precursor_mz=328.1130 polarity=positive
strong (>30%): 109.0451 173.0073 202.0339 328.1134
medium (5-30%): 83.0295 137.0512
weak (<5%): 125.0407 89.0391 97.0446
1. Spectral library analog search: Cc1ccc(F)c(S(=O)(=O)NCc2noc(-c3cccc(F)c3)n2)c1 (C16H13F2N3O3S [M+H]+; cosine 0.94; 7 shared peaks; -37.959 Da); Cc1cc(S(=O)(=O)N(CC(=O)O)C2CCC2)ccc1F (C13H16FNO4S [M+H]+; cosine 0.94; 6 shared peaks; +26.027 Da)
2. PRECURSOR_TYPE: [M+H]+
3. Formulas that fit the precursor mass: C14H18FN3O3S (+1.3 ppm), C9H18F5N3O2S (+5.3 ppm), C12H17F4N3OS (+8.8 ppm); 56 CHNOPSFCl formulas within 10 ppm
4. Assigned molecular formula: C14H18FN3O3S
5. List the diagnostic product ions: 109.0451 = fluorobenzyl
6. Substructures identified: sulfonamide, benzene ring, aryl fluoride
7. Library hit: N-[(5-tert-butyl-1,2,4-oxadiazol-3-yl)methyl]-2-fluoro-5-methylbenzene-1-sulfonamide
8. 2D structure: Cc1ccc(F)c(S(=O)(=O)NCc2noc(C(C)(C)C)n2)c1
9. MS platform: Bruker timsTOF Pro 2
10. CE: 20/40/60 eV combined
11. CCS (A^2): 173.0
